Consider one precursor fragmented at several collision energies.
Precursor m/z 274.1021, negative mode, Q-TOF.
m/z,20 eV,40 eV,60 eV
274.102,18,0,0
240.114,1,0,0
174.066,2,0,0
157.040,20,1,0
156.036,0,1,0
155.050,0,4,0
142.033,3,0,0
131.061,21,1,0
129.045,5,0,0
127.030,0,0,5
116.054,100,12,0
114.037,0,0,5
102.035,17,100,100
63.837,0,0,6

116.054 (C5H10NS-) is most intense at low collision energy but is overtaken by 102.035 (C7H4N-) at high collision energy.
How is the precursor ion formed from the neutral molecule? [M-H]-. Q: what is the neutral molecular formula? C14H17N3OS. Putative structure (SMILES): N#Cc1cccc(CNC(=O)NC2CCCSC2)c1.
